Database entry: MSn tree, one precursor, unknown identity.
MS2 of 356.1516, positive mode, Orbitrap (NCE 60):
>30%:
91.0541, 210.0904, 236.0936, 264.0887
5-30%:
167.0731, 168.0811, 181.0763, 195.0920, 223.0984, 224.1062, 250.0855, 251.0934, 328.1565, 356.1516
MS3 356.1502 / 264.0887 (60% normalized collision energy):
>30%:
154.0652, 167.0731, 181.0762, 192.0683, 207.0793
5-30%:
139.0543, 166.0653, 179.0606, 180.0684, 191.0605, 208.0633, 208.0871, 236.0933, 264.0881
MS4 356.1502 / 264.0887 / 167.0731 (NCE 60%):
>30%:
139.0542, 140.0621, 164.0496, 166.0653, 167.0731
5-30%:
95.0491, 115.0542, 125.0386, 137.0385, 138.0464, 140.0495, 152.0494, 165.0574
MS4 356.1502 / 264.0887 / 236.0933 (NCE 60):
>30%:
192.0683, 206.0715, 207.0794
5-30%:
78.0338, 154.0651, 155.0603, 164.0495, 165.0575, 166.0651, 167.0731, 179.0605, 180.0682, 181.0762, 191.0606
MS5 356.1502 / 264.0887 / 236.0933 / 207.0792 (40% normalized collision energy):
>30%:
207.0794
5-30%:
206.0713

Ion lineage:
C21H18N5O+, minus C7H8 gives C14H10N5O+, minus CO gives C13H10N5+, minus HN2 gives C13H9N3+
adduct	[M+H]+
formula	C21H17N5O
smiles	O=C1Nc2cc3[nH]nc(-c4ccncc4)c3cc2CN1Cc1ccccc1
